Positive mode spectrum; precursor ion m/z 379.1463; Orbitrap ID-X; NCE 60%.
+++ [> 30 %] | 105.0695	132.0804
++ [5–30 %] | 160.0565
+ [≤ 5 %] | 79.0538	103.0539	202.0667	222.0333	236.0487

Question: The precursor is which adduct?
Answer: [M+H]+
Question: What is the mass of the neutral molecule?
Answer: 378.1391
Question: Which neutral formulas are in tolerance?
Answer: C19H20F2N2O4 (-0.2 ppm), C14H24ClFN6OS (-3.9 ppm), C14H30Cl2FN2O2P (-4.2 ppm), C19H23ClF4O (+4.4 ppm); 64 CHNOPSFCl formulas within 5 ppm
Question: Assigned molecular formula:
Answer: C19H20F2N2O4
Question: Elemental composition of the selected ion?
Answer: C19H21F2N2O4+
Question: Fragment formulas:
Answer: 160.0565 C7H8F2NO+, 132.0804 C9H10N+, 105.0695 C8H9+, 79.0538 C6H7+
Question: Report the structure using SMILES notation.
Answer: O=C(CC(NCCc1ccccc1)C(=O)O)Nc1ccc(OC(F)F)cc1
